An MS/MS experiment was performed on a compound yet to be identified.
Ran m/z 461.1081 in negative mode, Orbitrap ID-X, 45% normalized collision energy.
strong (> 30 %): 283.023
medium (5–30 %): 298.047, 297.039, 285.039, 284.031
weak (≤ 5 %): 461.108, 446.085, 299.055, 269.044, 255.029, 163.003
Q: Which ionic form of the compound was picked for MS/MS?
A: [M-H]-
Q: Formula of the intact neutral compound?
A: C22H22O11
Q: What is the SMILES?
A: COc1c(OC2OC(CO)C(O)C(O)C2O)cc2oc(-c3ccc(O)cc3)cc(=O)c2c1O
Q: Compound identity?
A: Homoplantaginin
Q: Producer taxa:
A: Salvia rosmarinus, Scutellaria albida, Salvia officinalis, among others
